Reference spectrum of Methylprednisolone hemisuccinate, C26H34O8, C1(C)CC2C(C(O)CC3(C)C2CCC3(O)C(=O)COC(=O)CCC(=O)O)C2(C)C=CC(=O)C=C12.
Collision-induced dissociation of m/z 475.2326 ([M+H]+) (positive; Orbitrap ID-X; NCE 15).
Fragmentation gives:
(135.080 34)[C9H11O+] (161.096 71)[C11H13O+] (185.096 29)[C13H13O+] (251.143 32)[C18H19O+] (253.159 52)[C18H21O+] (279.174 29)[C20H23O+]
(293.153 21)[C20H21O2+] (293.190 21)[C21H25O+] (303.175 45)[C22H23O+] (321.185 100)[C22H25O2+] (339.195 87)[C22H27O3+] (457.222 37)[C26H33O7+]
